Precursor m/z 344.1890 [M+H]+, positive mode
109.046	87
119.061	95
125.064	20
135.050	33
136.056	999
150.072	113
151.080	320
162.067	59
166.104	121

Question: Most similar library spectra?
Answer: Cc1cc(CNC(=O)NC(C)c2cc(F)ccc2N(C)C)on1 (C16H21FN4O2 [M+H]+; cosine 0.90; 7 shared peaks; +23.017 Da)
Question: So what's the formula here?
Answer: C18H22FN5O
Question: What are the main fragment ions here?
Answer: 166.104 C10H13FN+, 162.067 C8H8N3O+, 151.080 C9H10FN+, 150.072 C9H9FN+, 136.056 C8H7FN+, 135.050 C8H6FN+, 109.046 C7H6F+
Question: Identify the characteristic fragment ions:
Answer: 109.046 = fluorobenzyl
Question: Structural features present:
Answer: aniline nitrogen; urea; benzene ring; aryl fluoride
Question: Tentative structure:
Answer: CC(NC(=O)N1CCc2nccnc2C1)c1cc(F)ccc1N(C)C
Question: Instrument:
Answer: Bruker timsTOF Pro 2
Question: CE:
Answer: 60 eV
Question: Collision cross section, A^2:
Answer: 184.5
